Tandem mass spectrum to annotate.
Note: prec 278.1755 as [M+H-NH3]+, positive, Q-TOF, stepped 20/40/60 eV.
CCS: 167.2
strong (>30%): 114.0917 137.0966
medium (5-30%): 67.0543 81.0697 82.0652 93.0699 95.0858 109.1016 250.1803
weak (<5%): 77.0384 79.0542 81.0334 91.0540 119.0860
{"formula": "C16H26N2O3", "smiles": "COCC1(C(N)=O)CCCN1C(=O)C=C1CCC(C)CC1"}
